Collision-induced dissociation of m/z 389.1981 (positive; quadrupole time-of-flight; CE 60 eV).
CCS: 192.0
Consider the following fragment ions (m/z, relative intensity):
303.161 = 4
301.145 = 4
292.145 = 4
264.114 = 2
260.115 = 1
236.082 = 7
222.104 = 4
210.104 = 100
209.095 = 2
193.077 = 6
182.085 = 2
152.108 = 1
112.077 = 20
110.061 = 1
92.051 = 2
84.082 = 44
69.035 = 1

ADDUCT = [M+H]+
FRAGMENTS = 303.161 C19H19N4+, 301.145 C19H17N4+, 236.082 C14H10N3O+, 222.104 C14H12N3+, 210.104 C13H12N3+, 193.077 C13H9N2+, 112.077 C6H10NO+, 84.082 C5H10N+
NEUTRAL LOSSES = C4H8O2 (C4H8O2) to 301.145
DIAGNOSTIC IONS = 84.082 = tetrahydropyridinium (piperidine type)
FORMULA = C23H24N4O2
RDBE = 14
SMILES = O=C(Nc1cccc(-c2nc3ccccc3[nH]2)c1)C1CCCN(C(=O)C2CC2)C1
